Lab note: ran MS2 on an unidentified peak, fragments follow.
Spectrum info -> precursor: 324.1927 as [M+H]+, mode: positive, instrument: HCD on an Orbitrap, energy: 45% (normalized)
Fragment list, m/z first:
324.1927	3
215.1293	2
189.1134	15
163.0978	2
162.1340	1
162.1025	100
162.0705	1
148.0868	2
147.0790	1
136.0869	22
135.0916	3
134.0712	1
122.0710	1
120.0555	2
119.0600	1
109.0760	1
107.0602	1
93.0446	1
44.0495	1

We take [M+H]+, so the intact neutral weighs 324.1927 - 1.0073 = 323.1854 Da.
Filtering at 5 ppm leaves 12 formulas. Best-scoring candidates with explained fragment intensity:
C17H21N7 -1.3 ppm, 99%
C16H25N3O4 +2.8 ppm, 87%
C14H22FN7O -4.8 ppm, 99%
Tied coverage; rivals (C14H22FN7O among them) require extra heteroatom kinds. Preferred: C17H21N7, -1.3 ppm, RDBE 11.
Annotated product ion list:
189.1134 C10H13N4+, loss of C7H9N3
162.1025 C9H12N3+, loss of C8H10N4
136.0869 C7H10N3+, loss of C10H12N4
135.0916 C8H11N2+, loss of C9H11N5
Give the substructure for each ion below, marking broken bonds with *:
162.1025 *CCN(CC*)c1ncncc1C
Result: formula C17H21N7, SMILES Cc1cc(N2CCN(c3ncncc3C)CC2)n2nc(C)cc2n1
